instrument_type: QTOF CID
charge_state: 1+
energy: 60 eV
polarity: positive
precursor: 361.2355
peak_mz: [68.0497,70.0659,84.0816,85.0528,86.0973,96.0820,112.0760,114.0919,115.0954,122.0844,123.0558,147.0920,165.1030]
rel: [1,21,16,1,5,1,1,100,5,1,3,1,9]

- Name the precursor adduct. [M+H]+
- formula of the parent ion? C18H29N6O2+
- Note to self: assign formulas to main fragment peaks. 114.0919 C6H12NO+, 84.0816 C5H10N+, 70.0659 C4H8N+
- Predicted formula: C18H28N6O2
- What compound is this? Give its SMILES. Cn1cc(C(=O)Nc2cnn(CCN3CCOCC3)c2)c(C(C)(C)C)n1
